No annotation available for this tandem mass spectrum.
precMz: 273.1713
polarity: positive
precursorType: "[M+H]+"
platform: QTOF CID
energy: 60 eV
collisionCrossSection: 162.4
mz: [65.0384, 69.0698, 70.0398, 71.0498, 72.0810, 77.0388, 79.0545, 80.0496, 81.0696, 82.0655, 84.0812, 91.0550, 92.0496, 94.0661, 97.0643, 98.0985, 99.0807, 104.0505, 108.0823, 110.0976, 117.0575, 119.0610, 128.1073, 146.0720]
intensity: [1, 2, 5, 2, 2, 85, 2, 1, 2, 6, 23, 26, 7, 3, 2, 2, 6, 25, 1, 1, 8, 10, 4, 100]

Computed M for [M+H]+: 273.1713 - 1.0073 = 272.1640
The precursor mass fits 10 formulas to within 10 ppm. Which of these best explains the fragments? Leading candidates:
C15H20N4O +1.1 ppm, 100%
C12H21FN4O2 -3.1 ppm, 58%
C13H25N2O2P -4.9 ppm, 89%
C14H25ClN2O -5.6 ppm, 51%
C8H17FN10 +6.8 ppm, 69%
C15H20N4O is favoured by the fragmentation data (+1.1 ppm; RDBE 8).
The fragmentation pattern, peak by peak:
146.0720 C8H8N3+, loss of C7H13NO
128.1073 C7H14NO+, loss of C8H7N3
99.0807 C6H11O+, loss of C9H10N4
92.0496 C6H6N+, loss of C9H15N3O
84.0812 C5H10N+, loss of C10H11N3O
82.0655 C5H8N+, loss of C10H13N3O
77.0388 C6H5+, loss of C9H16N4O; phenyl
70.0398 C2H4N3+, loss of C13H17NO
Annotation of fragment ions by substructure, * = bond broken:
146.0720 *c1nncn1-c1ccccc1
128.1073 *CNC(C)C1CCCO1
99.0807 *C(C)C1CCCO1
77.0388 *c1ccccc1
Correct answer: CC(NCc1nncn1-c1ccccc1)C1CCCO1 with formula C15H20N4O
